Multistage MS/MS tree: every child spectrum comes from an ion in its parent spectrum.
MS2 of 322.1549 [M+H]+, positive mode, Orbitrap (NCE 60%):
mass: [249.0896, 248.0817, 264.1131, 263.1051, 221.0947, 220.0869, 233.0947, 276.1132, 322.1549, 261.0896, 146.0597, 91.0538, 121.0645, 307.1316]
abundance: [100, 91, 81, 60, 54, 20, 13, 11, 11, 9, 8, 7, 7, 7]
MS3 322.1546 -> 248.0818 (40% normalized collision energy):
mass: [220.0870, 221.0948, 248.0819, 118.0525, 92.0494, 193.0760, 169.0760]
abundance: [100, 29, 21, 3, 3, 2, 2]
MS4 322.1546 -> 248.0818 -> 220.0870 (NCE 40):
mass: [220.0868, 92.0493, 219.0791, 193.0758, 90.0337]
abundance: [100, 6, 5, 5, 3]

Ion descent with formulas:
C19H20N3O2+ -(C4H10O)-> C15H10N3O+ -(CO)-> C14H10N3+
{"formula": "C19H19N3O2", "smiles": "COc1ccc(-c2cn3c4ccccc4nc3n2CCCO)cc1", "name": "3-[2-(4-methoxyphenyl)-1H-imidazo[1,2-a]benzimidazol-1-yl]-1-propanol"}
